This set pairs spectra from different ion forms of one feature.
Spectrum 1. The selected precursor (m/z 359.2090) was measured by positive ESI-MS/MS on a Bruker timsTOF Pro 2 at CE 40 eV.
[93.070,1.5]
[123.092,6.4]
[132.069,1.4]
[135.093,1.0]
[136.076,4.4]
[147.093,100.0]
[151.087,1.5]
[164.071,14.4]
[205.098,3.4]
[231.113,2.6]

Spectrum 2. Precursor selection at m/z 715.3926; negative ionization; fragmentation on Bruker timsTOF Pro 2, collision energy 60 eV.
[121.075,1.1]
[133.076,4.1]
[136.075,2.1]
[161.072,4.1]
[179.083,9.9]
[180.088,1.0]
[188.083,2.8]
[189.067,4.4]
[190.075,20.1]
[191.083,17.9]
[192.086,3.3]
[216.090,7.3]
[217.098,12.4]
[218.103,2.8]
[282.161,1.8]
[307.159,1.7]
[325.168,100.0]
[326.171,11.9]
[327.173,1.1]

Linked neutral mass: 358.2017 from 359.2090 as [M+H]+, 358.1999 from 715.3926 as [2M-H]-
- What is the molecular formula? C19H26N4O3
- MS2 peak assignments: from the [2M-H]- precursor, 325.168 C18H21N4O2-, 217.098 C12H13N2O2-, 191.083 C10H11N2O2-, 189.067 C10H9N2O2-, 179.083 C9H11N2O2-
- Compound: 4-[(2S,4R)-2-(4,5-dimethyl-1H-imidazol-2-yl)-4-methoxypyrrolidine-1-carbonyl]-6-(propan-2-yl)pyridin-2-ol
- Molecular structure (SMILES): COC1CC(c2nc(C)c(C)[nH]2)N(C(=O)c2cc(O)nc(C(C)C)c2)C1
